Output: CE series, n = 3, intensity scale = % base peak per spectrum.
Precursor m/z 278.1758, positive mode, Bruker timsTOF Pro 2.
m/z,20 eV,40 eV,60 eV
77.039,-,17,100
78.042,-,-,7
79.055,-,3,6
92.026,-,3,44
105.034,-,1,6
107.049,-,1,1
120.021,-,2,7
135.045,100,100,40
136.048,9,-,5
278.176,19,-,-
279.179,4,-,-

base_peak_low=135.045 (C8H7O2+); base_peak_high=77.039 (C6H5+)
Determine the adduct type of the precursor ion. [M+H]+. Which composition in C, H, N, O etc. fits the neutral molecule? C16H23NO3. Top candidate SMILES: CCOCC1CCN(C(=O)c2ccccc2OC)CC1.
